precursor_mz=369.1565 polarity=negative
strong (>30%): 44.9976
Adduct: [M+HCOO]-. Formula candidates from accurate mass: C14H25FO7 (-0.4 ppm), C18H20N4O2 (-1.0 ppm), C9H22FN8O2P (-1.4 ppm), C13H21ClN8 (+1.6 ppm), C10H22ClFN8O (-1.9 ppm); 18 CHNOPSFCl formulas within 5 ppm. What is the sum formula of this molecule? C18H20N4O2. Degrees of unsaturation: 11. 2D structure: COc1cc(CNn2cnnc2)ccc1OCCc1ccccc1. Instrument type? Orbitrap ID-X. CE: NCE 60%.
